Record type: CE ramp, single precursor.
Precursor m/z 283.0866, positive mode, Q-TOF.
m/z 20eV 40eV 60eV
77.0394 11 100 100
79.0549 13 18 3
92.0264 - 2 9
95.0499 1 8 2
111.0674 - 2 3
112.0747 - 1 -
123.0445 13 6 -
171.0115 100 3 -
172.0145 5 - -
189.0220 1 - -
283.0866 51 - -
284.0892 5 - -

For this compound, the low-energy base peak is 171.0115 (C7H7O3S+) and the high-energy base peak is 77.0394 (C6H5+).
Ionized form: [M+H]+. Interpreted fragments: 171.0115 C7H7O3S+, 79.0549 C6H7+, 77.0394 C6H5+. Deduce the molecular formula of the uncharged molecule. C11H14N4O3S. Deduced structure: CCc1n[nH]c(NS(=O)(=O)c2ccccc2OC)n1.
